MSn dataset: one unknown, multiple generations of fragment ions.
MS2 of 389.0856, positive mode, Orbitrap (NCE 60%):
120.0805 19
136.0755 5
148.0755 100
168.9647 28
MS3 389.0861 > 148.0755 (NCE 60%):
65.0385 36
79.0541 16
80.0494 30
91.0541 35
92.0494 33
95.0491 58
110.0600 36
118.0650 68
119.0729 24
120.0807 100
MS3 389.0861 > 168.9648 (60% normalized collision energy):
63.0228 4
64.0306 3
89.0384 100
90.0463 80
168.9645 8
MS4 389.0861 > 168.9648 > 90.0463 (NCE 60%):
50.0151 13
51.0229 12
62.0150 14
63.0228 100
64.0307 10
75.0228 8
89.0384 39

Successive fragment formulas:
C19H22BrN2O2+ -(C10H12BrNO)-> C9H10NO+
ADDUCT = [M+H]+
FORMULA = C19H21BrN2O2
SMILES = CC(C)(C(=O)NCc1cc2c([nH]c1=O)CCC2)c1ccccc1Br
